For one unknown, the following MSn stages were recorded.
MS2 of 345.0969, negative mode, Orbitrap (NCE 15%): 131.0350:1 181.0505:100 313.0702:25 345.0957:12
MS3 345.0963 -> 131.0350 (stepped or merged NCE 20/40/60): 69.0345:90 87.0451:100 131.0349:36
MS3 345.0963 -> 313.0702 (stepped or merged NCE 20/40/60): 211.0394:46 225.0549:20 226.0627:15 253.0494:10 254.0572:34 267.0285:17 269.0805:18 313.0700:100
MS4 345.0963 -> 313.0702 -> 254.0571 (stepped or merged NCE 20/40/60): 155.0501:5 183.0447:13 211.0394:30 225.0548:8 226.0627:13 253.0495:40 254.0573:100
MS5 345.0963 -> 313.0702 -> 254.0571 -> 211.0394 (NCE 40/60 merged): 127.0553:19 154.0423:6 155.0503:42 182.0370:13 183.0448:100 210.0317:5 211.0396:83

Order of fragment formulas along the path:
C18H17O7- -(CH4O)-> C17H13O6- -(C2H3O2)-> C15H10O4- -(C2H3O)-> C13H7O3-
1. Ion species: [M-H]-
2. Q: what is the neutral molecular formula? C18H18O7
3. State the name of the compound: Monomethylsulochrin
4. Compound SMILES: COC(=O)c1cc(O)cc(OC)c1C(=O)c1c(O)cc(C)cc1OC
